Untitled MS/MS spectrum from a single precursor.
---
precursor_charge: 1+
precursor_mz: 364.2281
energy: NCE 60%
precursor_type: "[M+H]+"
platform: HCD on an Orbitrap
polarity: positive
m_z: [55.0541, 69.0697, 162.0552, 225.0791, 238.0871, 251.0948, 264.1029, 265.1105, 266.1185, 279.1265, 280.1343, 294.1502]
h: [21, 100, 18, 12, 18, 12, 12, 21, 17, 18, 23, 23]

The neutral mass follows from [M+H]+ as 364.2281 - 1.0073 = 363.2208 Da.
Within 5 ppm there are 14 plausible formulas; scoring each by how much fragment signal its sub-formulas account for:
C18H35Cl2N3 +0.1 ppm, 94%
C19H32F3NS +0.2 ppm, 94%
C17H29N7S +0.8 ppm, 94%
C24H29NO2 +2.7 ppm, 100%
C16H33N3O4S +4.5 ppm, 80%
Only C24H29NO2 explains m/z 162.0552, assigning it to C9H8NO2+; C18H35Cl2N3 does not.
Formula C24H29NO2 matches the most product ion signal (+2.7 ppm, 11 rings plus double bonds).
Given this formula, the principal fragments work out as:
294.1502 C19H20NO2+, loss of C5H10
280.1343 C18H18NO2+, loss of C6H12
279.1265 C18H17NO2+, loss of C6H13
265.1105 C17H15NO2+, loss of C7H15
162.0552 C9H8NO2+, loss of C15H22
69.0697 C5H9+, loss of C19H21NO2
55.0541 C4H7+, loss of C20H23NO2
Bond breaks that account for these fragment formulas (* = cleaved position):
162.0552 *C1(c2ccc(C(=O)O)cn2)CC1
Confirmed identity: 6-(1-(5,6,7,8-Tetrahydro-3,5,5,8,8-pentamethyl-2-naphthalenyl)cyclopropyl)-3-pyridinecarboxylic acid, C24H29NO2, Cc1cc2c(cc1C1(c3ccc(C(=O)O)cn3)CC1)C(C)(C)CCC2(C)C
Predicted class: Benzenoids > Tetralins
